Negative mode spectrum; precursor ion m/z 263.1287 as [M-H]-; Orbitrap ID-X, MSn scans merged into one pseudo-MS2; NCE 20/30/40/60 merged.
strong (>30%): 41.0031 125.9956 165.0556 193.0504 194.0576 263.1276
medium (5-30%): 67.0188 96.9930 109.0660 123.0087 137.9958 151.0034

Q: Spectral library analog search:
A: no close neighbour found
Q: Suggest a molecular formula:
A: C15H20O4
Q: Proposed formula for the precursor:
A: C15H19O4-
Q: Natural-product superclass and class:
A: Terpenoids / Meroterpenoids
Q: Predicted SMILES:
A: C1(O)=C(O)C(=O)C(CC=C(C)C)(CC=C(C)C)C1=O
Q: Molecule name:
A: hulupinic acid
